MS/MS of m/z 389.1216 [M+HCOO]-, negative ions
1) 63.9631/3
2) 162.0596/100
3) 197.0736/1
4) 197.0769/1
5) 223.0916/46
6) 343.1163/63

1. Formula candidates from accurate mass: C15H24N2O3S2 (+1.6 ppm), C11H20F3N4O3P (+2.6 ppm), C16H12N10 (-3.6 ppm), C12H23ClF2N4OS (-4.4 ppm), C18H18ClFN4 (+8.7 ppm); 79 CHNOPSFCl formulas within 10 ppm
2. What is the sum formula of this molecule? C15H24N2O3S2
3. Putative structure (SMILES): Cc1ccc(CC(C)NC(=O)N2CCS(=O)(=O)C(C)C2C)s1
4. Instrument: Bruker timsTOF Pro 2
5. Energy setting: 20/40/60 eV combined
6. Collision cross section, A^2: 187.5
